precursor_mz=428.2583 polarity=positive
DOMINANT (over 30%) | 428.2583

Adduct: [M]+. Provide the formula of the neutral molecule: C29H34NO2+. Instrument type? Orbitrap ID-X. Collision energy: NCE 20.
